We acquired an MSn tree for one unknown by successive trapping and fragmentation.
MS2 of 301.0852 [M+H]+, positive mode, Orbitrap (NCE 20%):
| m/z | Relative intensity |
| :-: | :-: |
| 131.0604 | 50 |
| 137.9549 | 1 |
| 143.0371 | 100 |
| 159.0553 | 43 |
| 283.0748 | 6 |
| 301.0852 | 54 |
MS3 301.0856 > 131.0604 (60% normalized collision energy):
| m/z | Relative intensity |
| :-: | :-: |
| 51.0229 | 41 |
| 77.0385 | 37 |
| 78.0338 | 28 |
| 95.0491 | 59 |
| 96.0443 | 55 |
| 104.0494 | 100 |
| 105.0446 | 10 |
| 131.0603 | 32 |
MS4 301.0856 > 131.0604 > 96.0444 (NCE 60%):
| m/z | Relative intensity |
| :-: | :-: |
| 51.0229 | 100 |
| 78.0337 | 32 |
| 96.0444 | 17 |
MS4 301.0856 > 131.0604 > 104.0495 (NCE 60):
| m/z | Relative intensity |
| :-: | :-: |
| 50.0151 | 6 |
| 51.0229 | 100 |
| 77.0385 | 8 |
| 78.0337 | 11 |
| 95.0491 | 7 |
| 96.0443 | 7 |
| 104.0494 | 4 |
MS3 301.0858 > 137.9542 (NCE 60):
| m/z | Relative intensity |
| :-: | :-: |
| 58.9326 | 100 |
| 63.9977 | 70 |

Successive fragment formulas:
C15H14ClN4O+ -(C7H7ClN2O)-> C8H7N2+ -(CHN)-> C7H6N+
Question: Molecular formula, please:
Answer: C15H13ClN4O
Question: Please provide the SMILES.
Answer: O=C(Cc1c[nH]c2ncccc12)NCc1cc(Cl)ccn1
